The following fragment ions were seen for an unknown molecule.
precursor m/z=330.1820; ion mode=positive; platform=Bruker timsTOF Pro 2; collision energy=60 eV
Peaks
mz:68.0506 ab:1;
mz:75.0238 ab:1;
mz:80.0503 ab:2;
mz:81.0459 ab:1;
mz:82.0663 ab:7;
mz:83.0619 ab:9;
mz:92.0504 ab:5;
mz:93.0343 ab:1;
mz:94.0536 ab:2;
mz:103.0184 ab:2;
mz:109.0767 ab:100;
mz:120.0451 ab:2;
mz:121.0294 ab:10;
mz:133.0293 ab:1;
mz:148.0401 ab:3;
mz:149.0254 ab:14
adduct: [M+H]+
formula: C18H23N3O3
smiles: Cc1nn(C(C)(C)C)cc1C(C)NC(=O)c1cccc(C(=O)O)c1
